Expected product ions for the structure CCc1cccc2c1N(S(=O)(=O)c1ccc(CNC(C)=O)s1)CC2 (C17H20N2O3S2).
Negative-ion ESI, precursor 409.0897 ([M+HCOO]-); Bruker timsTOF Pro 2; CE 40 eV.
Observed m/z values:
m_z: [110.005, 111.015, 145.950, 146.098, 152.015, 152.019, 154.033, 292.044]
abundance: [10, 6, 19, 100, 13, 7, 12, 5]
ann: ["C5H4NS-", "C5H5NS-", "C4H2O2S2-", "C10H12N-", null, "C7H6NOS-", "C7H8NOS-", null]
CCS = 187.4
